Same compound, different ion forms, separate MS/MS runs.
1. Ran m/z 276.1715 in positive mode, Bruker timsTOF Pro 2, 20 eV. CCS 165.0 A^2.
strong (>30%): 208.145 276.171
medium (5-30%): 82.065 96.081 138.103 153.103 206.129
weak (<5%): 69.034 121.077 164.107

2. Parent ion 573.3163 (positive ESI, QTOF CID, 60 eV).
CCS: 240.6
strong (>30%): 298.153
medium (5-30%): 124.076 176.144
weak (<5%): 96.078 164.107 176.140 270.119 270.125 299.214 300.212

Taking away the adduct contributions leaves 275.1642 from 276.1715 as [M+H]+; 275.1635 from 573.3163 as [2M+Na]+.
FORMULA: C15H21N3O2
FRAGMENTS: from the [M+H]+ precursor, 208.145 C11H18N3O+, 206.129 C11H16N3O+, 153.103 C8H13N2O+, 96.081 C6H10N+, 82.065 C5H8N+
SMILES: C1CC2CCN(C(=O)C3CC3)C12c1nnc(C(C)C)o1
